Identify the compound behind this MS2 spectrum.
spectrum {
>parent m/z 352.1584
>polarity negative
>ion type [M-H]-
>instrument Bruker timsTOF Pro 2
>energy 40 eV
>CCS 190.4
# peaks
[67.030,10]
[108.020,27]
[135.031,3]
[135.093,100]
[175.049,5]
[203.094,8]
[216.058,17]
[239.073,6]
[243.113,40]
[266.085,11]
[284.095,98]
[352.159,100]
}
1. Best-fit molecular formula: C19H20FN5O
2. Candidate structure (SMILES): O=C(Nc1ccnn1Cc1ccc(F)cc1)c1ccn(C2CCCC2)n1
3. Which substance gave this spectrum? 1-cyclopentyl-N-{1-[(4-fluorophenyl)methyl]-1H-pyrazol-5-yl}-1H-pyrazole-3-carboxamide
